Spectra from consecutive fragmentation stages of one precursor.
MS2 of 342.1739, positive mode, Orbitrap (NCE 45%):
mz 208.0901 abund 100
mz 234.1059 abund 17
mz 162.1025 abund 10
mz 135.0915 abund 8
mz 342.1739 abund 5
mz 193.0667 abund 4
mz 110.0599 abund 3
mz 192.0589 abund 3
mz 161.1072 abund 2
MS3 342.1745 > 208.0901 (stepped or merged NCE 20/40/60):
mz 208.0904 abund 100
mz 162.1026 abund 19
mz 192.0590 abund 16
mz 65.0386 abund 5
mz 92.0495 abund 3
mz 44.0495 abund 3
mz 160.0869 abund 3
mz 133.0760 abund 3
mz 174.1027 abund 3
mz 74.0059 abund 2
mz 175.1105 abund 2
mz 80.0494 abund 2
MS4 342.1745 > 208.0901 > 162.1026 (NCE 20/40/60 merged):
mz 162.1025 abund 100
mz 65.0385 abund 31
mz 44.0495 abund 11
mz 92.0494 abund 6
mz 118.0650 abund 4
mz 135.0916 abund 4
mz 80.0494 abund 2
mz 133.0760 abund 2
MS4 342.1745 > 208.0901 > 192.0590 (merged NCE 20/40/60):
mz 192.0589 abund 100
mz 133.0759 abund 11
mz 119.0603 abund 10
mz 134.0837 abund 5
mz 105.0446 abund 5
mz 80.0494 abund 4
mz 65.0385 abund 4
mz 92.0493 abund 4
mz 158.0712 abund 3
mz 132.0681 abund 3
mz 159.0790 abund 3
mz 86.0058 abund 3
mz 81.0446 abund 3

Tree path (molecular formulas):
C18H24N5S+ -(C8H10N2)-> C10H14N3S+ -(CH2S)-> C9H12N3+
C18H24N5S+ -(C8H10N2)-> C10H14N3S+ -(CH4)-> C9H10N3S+
adduct	[M+H]+
formula	C18H23N5S
smiles	CSc1nc(C2CC2)cc(N2CCN(Cc3ccccn3)CC2)n1
name	4-cyclopropyl-2-(methylsulfanyl)-6-{4-[(pyridin-2-yl)methyl]piperazin-1-yl}pyrimidine
